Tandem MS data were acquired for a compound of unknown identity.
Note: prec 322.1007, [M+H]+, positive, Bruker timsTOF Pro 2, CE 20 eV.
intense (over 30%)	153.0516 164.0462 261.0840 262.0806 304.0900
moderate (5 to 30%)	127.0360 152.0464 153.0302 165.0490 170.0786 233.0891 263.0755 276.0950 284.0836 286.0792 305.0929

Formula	C15H13F2N3O3
Groups	carboxylic acid; amide; benzene ring; pyrazole; aryl fluoride
Smiles	Cn1ncc(C(=O)O)c1C(=O)NC1CC1c1cccc(F)c1F
